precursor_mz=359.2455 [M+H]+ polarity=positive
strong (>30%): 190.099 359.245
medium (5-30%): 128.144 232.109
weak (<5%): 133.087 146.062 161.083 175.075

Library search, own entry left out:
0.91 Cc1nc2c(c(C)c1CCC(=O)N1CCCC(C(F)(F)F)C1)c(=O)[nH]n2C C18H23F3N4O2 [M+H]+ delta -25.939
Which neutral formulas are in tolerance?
C12H32ClFN8O (+3.0 ppm), C20H30N4O2 (+3.8 ppm), C25H30N2 (-7.5 ppm), C13H27FN10O (+8.1 ppm); 22 CHNOPSFCl formulas within 10 ppm
Molecular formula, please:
C20H30N4O2
Report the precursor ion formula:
C20H31N4O2+
Label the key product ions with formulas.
232.109 C12H14N3O2+, 190.099 C10H12N3O+, 128.144 C8H18N+
SMILES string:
Cc1nc2c(c(C)c1CCC(=O)N1CCC(CC(C)C)C1)c(=O)[nH]n2C
Which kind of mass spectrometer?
Bruker timsTOF Pro 2
Which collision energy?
20/40/60 eV combined
CCS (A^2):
197.2
